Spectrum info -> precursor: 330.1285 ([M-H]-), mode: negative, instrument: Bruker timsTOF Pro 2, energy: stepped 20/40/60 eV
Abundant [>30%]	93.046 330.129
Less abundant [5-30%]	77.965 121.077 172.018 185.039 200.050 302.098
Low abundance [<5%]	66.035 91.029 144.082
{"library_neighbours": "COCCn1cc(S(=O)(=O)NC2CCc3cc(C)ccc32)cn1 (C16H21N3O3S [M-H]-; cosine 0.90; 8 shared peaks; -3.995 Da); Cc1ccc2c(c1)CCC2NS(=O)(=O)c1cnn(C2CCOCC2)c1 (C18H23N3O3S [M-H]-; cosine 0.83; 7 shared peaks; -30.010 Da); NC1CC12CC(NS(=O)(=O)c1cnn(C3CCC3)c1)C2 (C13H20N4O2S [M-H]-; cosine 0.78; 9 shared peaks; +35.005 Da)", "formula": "C17H21N3O2S", "fragments": "200.050 C7H10N3O2S-; 121.077 C7H9N2-; 93.046 C5H5N2-", "groups": "sulfonamide; benzene ring; pyrazole", "smiles": "Cc1ccc2c(c1)CCC2NS(=O)(=O)c1cnn(C2CCC2)c1", "name": "1-cyclobutyl-N-(5-methyl-2,3-dihydro-1H-inden-1-yl)-1H-pyrazole-4-sulfonamide"}
